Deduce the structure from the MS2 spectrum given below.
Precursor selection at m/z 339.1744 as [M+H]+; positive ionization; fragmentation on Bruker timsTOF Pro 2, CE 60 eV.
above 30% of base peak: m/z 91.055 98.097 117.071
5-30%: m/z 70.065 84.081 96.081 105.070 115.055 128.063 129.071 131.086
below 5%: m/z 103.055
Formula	C17H26N2O3S
Smiles	CN(C)S(=O)(=O)CC(=O)N1CCCCC1CCc1ccccc1
